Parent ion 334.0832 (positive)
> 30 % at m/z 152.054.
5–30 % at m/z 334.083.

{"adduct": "[M+H]+", "neutral_mass": "333.0747", "candidate_formulas": "C9H18Cl2FN5O3 (-3.5 ppm), C16H13F2N3OS (+3.6 ppm), C12H12N7O3P (+6.0 ppm), C9H17ClFN3O7 (+6.1 ppm); 80 CHNOPSFCl formulas within 10 ppm", "formula": "C16H13F2N3OS", "smiles": "N#Cc1cc(F)c(C(=O)NC2(c3nccs3)CCCC2)c(F)c1", "name": "4-cyano-2,6-difluoro-N-[1-(1,3-thiazol-2-yl)cyclopentyl]benzamide", "instrument": "Bruker timsTOF Pro 2", "collision_energy": "20 eV"}
